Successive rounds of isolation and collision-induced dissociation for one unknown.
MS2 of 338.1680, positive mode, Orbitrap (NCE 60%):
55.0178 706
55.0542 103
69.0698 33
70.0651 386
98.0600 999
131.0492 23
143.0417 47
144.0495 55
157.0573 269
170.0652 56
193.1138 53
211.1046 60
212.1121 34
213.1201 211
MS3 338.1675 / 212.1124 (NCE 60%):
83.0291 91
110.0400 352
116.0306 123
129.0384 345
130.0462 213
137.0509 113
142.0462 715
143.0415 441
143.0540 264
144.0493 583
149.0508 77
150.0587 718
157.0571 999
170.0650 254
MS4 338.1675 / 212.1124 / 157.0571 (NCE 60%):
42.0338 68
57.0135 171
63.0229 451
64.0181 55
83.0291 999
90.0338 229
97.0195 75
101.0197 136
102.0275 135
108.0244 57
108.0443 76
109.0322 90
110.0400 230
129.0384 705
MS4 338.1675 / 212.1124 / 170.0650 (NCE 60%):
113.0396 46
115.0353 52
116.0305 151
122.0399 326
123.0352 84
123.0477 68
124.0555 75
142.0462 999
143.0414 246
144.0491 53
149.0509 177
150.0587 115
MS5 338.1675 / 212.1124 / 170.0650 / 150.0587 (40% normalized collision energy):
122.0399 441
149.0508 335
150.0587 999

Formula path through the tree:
C17H22F2N3O2+, minus C6H8NO2 gives C11H14F2N2+, minus C4H7 gives C7H7F2N2+
C17H22F2N3O2+, minus C6H8NO2 gives C11H14F2N2+, minus C3H6 gives C8H8F2N2+, minus FH gives C8H7FN2+
- Precursor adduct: [M+H]+
- Based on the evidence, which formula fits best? C17H21F2N3O2
- What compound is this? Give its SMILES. O=C1CCCC(C(=O)Nc2cc(F)c(F)cc2N2CCCCC2)N1
